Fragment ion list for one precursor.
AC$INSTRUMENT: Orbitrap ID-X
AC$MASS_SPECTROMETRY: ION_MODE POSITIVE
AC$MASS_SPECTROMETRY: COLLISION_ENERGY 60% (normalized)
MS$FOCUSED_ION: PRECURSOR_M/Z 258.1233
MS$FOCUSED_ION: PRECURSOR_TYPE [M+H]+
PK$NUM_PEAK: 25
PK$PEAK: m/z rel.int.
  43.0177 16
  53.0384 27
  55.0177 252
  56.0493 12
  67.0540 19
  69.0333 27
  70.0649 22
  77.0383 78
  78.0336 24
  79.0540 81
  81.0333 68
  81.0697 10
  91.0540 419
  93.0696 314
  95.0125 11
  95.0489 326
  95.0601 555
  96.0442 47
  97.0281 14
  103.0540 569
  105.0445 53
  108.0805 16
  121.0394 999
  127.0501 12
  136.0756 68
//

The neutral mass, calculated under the [M+H]+ assumption, is 258.1233 - 1.0073 = 257.1160 Da.
7 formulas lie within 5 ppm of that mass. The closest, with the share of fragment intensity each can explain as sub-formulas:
C14H15N3O2 -1.6 ppm, 100%
C9H16ClN7 +1.8 ppm, 56%
C6H17ClFN7O -2.7 ppm, 36%
C7H15N9S -4.2 ppm, 40%
C7H12FN9O +4.4 ppm, 99%
Assigned: C14H15N3O2; ppm error -1.6; rings + double bonds 9.
Proposed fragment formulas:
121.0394 C6H5N2O+, loss of C8H11NO
103.0540 C8H7+, loss of C6H9N3O2
95.0601 C5H7N2+, loss of C9H9NO2
95.0489 C6H7O+, loss of C8H9N3O
91.0540 C7H7+, loss of C7H9N3O2
Matched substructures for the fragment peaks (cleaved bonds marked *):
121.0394 *C(=O)Nc1ccncc1
95.0601 *Nc1ccncc1
95.0489 *CC(*)c1ccco1
In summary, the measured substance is c1cc(NC(=O)N2CCCC2c2ccco2)ccn1, of composition C14H15N3O2.
